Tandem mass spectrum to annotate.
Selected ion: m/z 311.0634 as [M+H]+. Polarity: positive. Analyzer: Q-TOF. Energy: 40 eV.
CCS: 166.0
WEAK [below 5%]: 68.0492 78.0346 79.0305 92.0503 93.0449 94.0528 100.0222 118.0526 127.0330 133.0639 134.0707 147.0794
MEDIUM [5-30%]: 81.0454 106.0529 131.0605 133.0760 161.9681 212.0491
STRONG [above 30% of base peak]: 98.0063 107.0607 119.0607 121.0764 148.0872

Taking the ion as [M+H]+, the neutral mass is 311.0634 - 1.0073 = 310.0561 Da.
Considering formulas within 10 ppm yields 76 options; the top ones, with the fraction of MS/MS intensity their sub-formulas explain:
C12H14N4O2S2 +1.0 ppm, 100%
C9H15FN4O3S2 -2.7 ppm, 98%
C10H19N2O3PS2 -4.3 ppm, 97%
C9H12F2N4O4S +4.5 ppm, 100%
Result: C12H14N4O2S2 (+1.0 ppm, RDBE 8). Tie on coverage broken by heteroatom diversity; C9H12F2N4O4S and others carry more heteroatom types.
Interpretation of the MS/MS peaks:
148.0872 C8H10N3+, loss of C4H5NO2S2
121.0764 C7H9N2+, loss of C5H6N2O2S2
119.0607 C7H7N2+, loss of C5H8N2O2S2
107.0607 C6H7N2+, loss of C6H8N2O2S2
98.0063 C4H4NS+, loss of C8H11N3O2S
Assign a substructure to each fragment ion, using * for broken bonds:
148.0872 *N1CCC(c2cnccn2)C1
98.0063 *c1cnc(C)s1
The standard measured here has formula C12H14N4O2S2 and structure Cc1ncc(S(=O)(=O)N2CCC(c3cnccn3)C2)s1.
